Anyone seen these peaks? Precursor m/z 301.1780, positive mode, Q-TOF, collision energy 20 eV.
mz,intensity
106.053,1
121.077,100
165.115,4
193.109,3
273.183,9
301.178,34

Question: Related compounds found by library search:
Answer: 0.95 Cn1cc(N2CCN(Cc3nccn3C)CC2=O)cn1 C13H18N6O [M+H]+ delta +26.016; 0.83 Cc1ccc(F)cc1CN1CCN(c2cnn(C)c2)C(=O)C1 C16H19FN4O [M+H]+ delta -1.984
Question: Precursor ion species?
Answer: [M+H]+
Question: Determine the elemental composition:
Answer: C15H20N6O
Question: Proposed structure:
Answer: Cn1cc(N2CCN(Cc3nccn3C3CC3)CC2=O)cn1
Question: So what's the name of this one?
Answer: 4-[(1-cyclopropyl-1H-imidazol-2-yl)methyl]-1-(1-methyl-1H-pyrazol-4-yl)piperazin-2-one
